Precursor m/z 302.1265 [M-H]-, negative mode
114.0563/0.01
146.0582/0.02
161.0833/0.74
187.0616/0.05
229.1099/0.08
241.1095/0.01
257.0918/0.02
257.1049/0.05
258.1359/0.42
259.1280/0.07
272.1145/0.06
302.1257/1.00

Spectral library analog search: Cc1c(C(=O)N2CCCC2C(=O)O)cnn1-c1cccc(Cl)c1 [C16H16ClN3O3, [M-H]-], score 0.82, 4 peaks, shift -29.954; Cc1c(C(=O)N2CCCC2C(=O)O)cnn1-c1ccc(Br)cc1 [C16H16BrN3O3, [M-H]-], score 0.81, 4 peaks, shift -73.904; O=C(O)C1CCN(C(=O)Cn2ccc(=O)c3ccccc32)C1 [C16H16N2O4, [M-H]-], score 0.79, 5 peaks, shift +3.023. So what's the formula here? C14H17N5O3. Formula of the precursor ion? C14H16N5O3-. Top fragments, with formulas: 272.1145 C13H14N5O2-; 258.1359 C13H16N5O-; 257.1049 C13H13N4O2-; 229.1099 C12H13N4O-; 161.0833 C8H9N4-. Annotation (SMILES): Cc1nn(C)c2ncc(NC(=O)NC3(C)CCOC3=O)cc12. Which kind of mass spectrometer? Bruker timsTOF Pro 2. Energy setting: 20 eV. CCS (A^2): 180.7.
